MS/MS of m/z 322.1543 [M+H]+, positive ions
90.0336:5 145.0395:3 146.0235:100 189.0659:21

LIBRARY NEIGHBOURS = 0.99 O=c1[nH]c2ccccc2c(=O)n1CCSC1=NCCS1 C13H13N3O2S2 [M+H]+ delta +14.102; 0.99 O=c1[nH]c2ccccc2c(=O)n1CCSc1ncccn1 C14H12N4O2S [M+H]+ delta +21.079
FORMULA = C19H19N3O2
FRAGMENTS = 189.0659 C10H9N2O2+; 146.0235 C8H4NO2+; 145.0395 C8H5N2O+
SMILES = c12ccccc1CCN(CCn1c(=O)[nH]c3ccccc3c1=O)C2
INSTRUMENT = Orbitrap ID-X
COLLISION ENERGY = NCE 60%
